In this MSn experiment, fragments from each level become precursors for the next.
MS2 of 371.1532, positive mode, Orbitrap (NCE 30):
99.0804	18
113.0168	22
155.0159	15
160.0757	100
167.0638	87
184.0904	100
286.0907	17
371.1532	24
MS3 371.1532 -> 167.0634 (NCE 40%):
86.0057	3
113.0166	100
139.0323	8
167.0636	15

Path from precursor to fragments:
C19H23N4O2S+ -(C11H12N2O2)-> C8H11N2S+
Adduct:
[M+H]+
What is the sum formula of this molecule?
C19H22N4O2S
2D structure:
COc1ccc2[nH]cc(CC(=O)NC3CCN(c4nccs4)CC3)c2c1
